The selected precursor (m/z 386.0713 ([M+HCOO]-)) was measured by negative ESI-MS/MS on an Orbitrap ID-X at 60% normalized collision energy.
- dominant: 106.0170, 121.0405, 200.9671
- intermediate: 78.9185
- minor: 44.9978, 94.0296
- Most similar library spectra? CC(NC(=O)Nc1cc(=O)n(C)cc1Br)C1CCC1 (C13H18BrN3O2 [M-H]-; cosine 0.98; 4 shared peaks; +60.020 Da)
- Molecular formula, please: C14H20BrN3O2
- Composition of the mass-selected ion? C15H21BrN3O4-
- Note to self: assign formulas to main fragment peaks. 200.9671 C6H6BrN2O-, 121.0405 C6H5N2O-, 78.9185 Br-
- Give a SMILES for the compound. CC(C)C1(CNC(=O)Nc2cc(=O)n(C)cc2Br)CC1
